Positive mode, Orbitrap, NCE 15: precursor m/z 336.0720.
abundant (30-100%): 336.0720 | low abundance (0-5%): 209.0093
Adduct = [M+H]+
Neutral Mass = 335.0648
Candidate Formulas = C13H13ClF3N3O2 (-0.3 ppm), C9H19Cl2N3O6 (-1.1 ppm), C8H14Cl2F3N7 (+2.2 ppm), C10H14ClF4N3O3 (-3.8 ppm); 40 CHNOPSFCl formulas within 5 ppm
Formula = C13H13ClF3N3O2
Smiles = O=C1OCCN1C1CCN(c2ncc(C(F)(F)F)cc2Cl)C1
